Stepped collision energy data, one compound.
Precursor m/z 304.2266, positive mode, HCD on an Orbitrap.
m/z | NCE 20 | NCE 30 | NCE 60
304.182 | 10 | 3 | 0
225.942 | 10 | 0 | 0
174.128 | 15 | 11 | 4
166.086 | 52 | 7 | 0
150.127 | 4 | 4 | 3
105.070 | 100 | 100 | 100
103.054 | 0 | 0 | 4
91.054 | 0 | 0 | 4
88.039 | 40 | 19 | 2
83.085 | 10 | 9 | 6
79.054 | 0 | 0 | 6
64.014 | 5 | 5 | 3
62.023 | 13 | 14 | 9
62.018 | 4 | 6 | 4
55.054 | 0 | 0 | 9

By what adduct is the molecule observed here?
[M+H]+
Formula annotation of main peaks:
174.128 C12H16N+; 166.086 C9H12NO2+; 105.070 C8H9+; 88.039 C3H6NO2+; 83.085 C6H11+; 62.023 CH4NO2+
Assigned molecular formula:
C19H29NO2
Deduced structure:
c1cccc(C(C)NC(=O)OC2CC(C)CCC2C(C)C)c1
